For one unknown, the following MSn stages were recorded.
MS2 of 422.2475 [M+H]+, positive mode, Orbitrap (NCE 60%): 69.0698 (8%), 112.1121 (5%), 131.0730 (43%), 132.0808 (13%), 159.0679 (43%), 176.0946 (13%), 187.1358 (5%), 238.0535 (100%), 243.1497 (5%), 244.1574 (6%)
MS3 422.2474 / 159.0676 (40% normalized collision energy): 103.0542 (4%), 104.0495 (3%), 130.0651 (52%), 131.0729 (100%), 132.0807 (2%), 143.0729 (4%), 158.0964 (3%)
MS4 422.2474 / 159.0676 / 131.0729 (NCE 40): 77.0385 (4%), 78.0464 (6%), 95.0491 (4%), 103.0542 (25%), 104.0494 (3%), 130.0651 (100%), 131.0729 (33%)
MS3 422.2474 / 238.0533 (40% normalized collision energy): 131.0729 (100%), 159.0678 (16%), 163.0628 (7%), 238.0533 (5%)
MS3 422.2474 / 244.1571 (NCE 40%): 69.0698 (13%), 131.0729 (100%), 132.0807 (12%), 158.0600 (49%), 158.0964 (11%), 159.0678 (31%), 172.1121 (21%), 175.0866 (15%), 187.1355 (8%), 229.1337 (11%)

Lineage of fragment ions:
C22H36N3O3S+, minus C12H27N2O2S gives C10H9NO+, minus CO gives C9H9N+
C22H36N3O3S+, minus C11H24N2 gives C11H12NO3S+
C22H36N3O3S+, minus C7H16NO2S gives C15H20N2O+
{"formula": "C22H35N3O3S", "smiles": "CC1CCN(C(CNC(=O)c2ccc3c(c2)CCCN3S(C)(=O)=O)C(C)C)CC1"}
